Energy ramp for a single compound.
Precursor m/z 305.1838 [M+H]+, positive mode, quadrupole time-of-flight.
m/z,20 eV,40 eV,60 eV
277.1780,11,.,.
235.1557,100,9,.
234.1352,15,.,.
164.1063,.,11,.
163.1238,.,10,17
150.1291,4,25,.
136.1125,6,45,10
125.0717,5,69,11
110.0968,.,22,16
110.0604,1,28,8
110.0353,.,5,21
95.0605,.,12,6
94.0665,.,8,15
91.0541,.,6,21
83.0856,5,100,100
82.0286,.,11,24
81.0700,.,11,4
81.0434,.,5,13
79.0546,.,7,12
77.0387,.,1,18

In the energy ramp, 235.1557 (C12H19N4O+) starts as the base peak and 83.0856 (C6H11+) ends as it.
Fragments	235.1557 C12H19N4O+; 110.0353 C4H4N3O+; 83.0856 C6H11+; 81.0700 C6H9+; 81.0434 C4H5N2+
Formula	C13H20N8O
Name	1-(cyclopentylmethyl)-5-methyl-N-[2-(2H-1,2,3,4-tetrazol-2-yl)ethyl]-1H-1,2,3-triazole-4-carboxamide
Smiles	Cc1c(C(=O)NCCn2ncnn2)nnn1CC1CCCC1
